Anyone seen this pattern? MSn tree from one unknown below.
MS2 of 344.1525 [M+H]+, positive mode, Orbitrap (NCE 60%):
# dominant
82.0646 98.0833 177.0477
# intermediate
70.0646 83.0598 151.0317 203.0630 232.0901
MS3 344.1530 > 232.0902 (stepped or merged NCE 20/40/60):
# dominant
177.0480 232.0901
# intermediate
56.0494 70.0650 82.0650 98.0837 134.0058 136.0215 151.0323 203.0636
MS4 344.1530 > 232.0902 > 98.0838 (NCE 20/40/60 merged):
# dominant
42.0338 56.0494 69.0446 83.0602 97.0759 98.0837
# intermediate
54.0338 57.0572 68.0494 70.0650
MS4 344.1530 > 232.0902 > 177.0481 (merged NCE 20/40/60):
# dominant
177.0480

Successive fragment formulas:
C17H22N5OS+ -(C5H8N2O)-> C12H14N3S+ -(C7H4NS)-> C5H10N2+
C17H22N5OS+ -(C5H8N2O)-> C12H14N3S+ -(C3H5N)-> C9H9N2S+
1. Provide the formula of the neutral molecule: C17H21N5OS
2. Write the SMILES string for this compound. CC(C)c1noc(CN2CCN(c3nsc4ccccc34)CC2)n1
3. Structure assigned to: 3-(4-{[3-(propan-2-yl)-1,2,4-oxadiazol-5-yl]methyl}piperazin-1-yl)-1,2-benzothiazole
